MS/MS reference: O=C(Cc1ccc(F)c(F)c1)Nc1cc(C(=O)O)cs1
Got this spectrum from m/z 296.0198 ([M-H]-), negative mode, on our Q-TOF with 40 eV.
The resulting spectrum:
 Peak m/z      Int.
-------------------
   81.976         9
   98.008        84
  127.036        45
  151.036        60
  152.031        18
  153.016        36
  168.993       100
  176.031        15
  190.048         9
  192.062        48
  218.042        15
  224.036        12
CCS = 164.0
